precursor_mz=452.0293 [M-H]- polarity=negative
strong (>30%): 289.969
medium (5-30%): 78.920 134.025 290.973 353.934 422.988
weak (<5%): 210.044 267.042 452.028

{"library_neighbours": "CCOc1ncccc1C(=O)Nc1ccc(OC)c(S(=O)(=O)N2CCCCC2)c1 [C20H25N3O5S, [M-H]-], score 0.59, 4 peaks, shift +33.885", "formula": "C18H20BrN3O4S", "fragments": "422.988 C16H14BrN3O4S-, 289.969 C12H7BrN2O2-, 78.920 Br-", "diagnostic_ions": "78.920 = bromide", "name": "5-bromo-N-[4-ethoxy-3-(pyrrolidine-1-sulfonyl)phenyl]pyridine-3-carboxamide", "smiles": "CCOc1ccc(NC(=O)c2cncc(Br)c2)cc1S(=O)(=O)N1CCCC1", "instrument": "Bruker timsTOF Pro 2", "collision_energy": "40 eV", "ccs": "199.5"}
